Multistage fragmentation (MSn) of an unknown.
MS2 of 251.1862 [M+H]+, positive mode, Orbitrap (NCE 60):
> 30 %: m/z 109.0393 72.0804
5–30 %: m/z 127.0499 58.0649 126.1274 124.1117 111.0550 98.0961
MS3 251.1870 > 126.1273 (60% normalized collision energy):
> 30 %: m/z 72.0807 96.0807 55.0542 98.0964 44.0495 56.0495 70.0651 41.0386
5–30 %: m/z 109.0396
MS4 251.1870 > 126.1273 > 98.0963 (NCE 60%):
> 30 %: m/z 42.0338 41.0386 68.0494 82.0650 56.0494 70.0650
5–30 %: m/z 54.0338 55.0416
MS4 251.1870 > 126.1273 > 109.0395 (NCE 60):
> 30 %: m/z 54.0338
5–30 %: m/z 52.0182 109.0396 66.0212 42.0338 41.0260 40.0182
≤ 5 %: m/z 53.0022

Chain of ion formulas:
C13H23N4O+ -(C5H7N3O)-> C8H16N+ -(C2H4)-> C6H12N+
Question: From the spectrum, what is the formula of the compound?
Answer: C13H22N4O
Question: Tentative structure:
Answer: CCN1CCCC(CNC(=O)c2ccn(C)n2)C1
